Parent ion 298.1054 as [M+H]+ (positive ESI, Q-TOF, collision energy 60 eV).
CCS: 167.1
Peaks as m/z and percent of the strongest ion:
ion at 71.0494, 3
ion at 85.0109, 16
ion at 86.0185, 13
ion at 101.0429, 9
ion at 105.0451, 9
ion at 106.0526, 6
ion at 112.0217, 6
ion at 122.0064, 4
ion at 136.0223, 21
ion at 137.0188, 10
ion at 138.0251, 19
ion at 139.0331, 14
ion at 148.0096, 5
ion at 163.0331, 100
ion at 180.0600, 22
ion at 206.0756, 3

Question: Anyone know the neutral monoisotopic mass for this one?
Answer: 297.0970
Question: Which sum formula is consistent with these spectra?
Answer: C13H19N3OS2
Question: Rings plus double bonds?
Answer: 6
Question: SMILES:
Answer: CSCC(CCO)Nc1nc(C)nc2scc(C)c12
